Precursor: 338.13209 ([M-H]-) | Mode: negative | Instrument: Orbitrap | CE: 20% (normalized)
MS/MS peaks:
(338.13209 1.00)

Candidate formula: C16H19F2N3O3. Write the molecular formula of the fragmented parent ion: C16H18F2N3O3-.
